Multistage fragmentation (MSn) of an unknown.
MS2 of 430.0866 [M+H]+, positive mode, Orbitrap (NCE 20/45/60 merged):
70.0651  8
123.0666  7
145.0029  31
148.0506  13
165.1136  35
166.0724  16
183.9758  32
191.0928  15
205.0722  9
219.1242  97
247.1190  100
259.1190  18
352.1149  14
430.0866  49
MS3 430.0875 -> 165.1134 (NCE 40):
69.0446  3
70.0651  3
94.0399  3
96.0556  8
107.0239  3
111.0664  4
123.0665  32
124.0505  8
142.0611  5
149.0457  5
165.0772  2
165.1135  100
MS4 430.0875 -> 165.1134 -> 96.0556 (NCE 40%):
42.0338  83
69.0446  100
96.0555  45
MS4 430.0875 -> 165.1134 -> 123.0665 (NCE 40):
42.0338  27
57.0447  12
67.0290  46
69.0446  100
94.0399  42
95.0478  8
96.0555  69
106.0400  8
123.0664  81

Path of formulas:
C19H21BrN5O2+ -(C11H8BrNO2)-> C8H13N4+ -(C4H7N)-> C4H6N3+
C19H21BrN5O2+ -(C11H8BrNO2)-> C8H13N4+ -(C3H6)-> C5H7N4+
{"formula": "C19H20BrN5O2", "name": "1-(3-bromophenyl)-5-oxo-N-[4-(pyrrolidin-1-yl)pyrimidin-5-yl]pyrrolidine-3-carboxamide", "smiles": "c1cc(Br)cc(N2CC(C(=O)Nc3cncnc3N3CCCC3)CC2=O)c1"}
